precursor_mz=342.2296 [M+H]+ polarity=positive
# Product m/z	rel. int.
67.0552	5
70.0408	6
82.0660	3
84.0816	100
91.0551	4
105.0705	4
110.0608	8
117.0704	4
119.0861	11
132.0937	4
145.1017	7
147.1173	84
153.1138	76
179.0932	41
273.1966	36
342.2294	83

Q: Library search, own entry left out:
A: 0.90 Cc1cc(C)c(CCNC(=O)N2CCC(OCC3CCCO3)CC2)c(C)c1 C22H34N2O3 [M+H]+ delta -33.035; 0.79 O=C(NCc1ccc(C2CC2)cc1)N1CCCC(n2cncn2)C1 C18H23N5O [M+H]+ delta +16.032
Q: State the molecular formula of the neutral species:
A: C19H27N5O
Q: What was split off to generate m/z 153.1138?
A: C12H15NO
Q: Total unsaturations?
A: 9
Q: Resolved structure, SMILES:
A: N1(C(=O)NCCc2c(C)cc(C)cc2C)CCC(n2cncn2)CC1
Q: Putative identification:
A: 4-(1H-1,2,4-triazol-1-yl)-N-[2-(2,4,6-trimethylphenyl)ethyl]piperidine-1-carboxamide
Q: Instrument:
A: Bruker timsTOF Pro 2
Q: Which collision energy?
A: stepped 20/40/60 eV
Q: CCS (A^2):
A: 174.4
